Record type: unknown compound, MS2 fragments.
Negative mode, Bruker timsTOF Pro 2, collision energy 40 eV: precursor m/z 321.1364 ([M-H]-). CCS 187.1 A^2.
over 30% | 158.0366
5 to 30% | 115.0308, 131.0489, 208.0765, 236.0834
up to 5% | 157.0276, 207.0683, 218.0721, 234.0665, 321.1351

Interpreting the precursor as [M-H]- gives M = 321.1364 + 1.0073, i.e. 322.1437 Da.
Taking C18H18N4O2 from the 39 candidates at 10 ppm (+2.2 ppm error, RDBE 12).
Interpreting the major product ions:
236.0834 C14H10N3O-, loss of C4H7NO
218.0721 C14H8N3-, loss of C4H9NO2
158.0366 C8H4N3O-, loss of C10H13NO
157.0276 C10H5O2-, loss of C8H12N4
131.0489 C9H7O-, loss of C9H10N4O
115.0308 C7H3N2-, loss of C11H14N2O2
Substructures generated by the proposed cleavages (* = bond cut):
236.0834 *c1cccc(C(=O)Nc2cccc3cn[nH]c23)c1
158.0366 *C(=O)Nc1cccc2cn[nH]c12
115.0308 *c1cccc2cn[nH]c12
Taken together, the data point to CCCNC(=O)c1cccc(C(=O)Nc2cccc3cn[nH]c23)c1 (C18H18N4O2).
